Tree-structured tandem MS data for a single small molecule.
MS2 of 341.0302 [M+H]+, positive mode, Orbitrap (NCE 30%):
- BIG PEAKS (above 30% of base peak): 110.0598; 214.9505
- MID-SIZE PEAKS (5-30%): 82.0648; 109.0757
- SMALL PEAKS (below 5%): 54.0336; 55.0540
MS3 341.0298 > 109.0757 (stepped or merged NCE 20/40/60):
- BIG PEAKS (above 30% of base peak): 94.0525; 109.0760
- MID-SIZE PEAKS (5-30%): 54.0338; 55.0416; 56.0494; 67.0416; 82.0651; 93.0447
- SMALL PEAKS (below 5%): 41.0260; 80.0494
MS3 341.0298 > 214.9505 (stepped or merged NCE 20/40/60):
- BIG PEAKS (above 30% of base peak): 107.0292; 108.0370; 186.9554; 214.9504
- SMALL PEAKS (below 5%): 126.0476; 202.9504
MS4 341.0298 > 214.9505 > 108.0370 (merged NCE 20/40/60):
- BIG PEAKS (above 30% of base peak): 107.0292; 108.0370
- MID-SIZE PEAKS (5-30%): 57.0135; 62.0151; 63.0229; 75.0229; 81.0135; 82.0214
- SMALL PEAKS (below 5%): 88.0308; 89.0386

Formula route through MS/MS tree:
C14H15BrFN2O2+ -(C8H6BrFO2)-> C6H9N2+
C14H15BrFN2O2+ -(C6H10N2O)-> C8H5BrFO+ -(CBrO)-> C7H5F+
1. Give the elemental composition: C14H14BrFN2O2
2. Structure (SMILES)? CCc1nc(CNC(=O)c2cc(F)cc(Br)c2C)co1
